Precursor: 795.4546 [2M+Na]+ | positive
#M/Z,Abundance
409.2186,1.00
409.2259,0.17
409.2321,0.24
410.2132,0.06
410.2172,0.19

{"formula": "C21H30N4O3", "instrument": "Bruker timsTOF Pro 2", "collision_energy": "60 eV", "ccs": "285.0"}
